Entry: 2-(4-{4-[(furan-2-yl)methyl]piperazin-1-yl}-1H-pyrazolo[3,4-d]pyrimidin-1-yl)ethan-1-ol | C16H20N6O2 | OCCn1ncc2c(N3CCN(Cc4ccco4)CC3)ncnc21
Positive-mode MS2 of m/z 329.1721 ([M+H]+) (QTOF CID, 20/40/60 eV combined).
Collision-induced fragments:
81.0348 100
162.0784 4
188.0944 3
193.0959 3
206.1049 15
231.1361 3
232.1223 4
247.1308 9
329.1731 92
